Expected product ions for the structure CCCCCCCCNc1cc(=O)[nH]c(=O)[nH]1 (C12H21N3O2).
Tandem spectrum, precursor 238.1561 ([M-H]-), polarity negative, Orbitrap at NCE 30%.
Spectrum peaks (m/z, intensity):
#MZ	Rel. Int.	Ion
41.9981	1.000	CNO-
126.0303	0.141	C4H4N3O2-
153.1392	0.113
195.1494	0.094
238.1550	0.922	C12H20N3O2-
